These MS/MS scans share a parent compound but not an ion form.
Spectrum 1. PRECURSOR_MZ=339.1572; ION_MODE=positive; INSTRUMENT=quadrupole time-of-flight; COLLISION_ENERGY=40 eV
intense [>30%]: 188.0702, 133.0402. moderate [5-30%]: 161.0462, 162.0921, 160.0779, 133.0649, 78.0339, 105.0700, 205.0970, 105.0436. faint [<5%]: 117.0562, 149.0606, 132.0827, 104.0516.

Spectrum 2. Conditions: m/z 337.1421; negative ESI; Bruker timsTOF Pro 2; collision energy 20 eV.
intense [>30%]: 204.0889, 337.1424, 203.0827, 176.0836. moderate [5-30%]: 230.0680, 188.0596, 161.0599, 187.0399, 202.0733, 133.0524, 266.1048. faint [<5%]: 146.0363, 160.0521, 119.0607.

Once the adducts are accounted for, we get 338.1499 from 339.1572 as [M+H]+; 338.1494 from 337.1421 as [M-H]-.
- Formula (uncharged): C17H18N6O2
- Major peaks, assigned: from the [M+H]+ precursor, 162.0921 C10H12NO+, 161.0462 C7H5N4O+, 160.0779 C10H10NO+, 133.0649 C9H9O+
- Proposed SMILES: O=C(CN(C)C(=O)c1cnc2c(c1)nnn2C)Nc1ccc(C)cc1
